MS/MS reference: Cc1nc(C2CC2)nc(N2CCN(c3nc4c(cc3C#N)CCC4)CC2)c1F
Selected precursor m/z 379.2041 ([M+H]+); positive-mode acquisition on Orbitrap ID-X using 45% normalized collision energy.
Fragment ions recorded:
379.2036 18 C21H24FN6+
220.1244 2 C12H15FN3+
213.1134 9 C12H13N4+
212.1180 70 C13H14N3+
194.1086 100 C10H13FN3+
186.1025 40 C11H12N3+
174.1026 2 C10H12N3+
167.0979 9
166.0900 2 C9H11FN2+
153.0821 3 C8H10FN2+
